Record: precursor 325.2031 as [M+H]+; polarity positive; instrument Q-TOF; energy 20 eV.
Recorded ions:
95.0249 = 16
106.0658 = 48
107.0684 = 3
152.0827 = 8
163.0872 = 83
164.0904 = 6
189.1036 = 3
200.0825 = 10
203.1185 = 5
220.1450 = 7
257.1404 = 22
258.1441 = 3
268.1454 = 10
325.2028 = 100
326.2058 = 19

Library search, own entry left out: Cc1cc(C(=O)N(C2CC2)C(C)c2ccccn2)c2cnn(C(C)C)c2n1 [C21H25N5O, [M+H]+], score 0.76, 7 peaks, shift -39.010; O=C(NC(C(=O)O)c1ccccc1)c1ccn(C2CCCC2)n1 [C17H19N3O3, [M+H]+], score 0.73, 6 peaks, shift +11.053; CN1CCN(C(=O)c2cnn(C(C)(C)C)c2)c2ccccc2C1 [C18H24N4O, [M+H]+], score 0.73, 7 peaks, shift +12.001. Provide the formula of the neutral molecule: C19H24N4O. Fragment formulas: 257.1404 C14H17N4O+, 163.0872 C9H11N2O+, 106.0658 C7H8N+. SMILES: CC(c1ccccn1)N(C(=O)c1ccnn1C1CCCC1)C1CC1. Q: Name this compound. 1-cyclopentyl-N-cyclopropyl-N-[1-(pyridin-2-yl)ethyl]-1H-pyrazole-5-carboxamide.
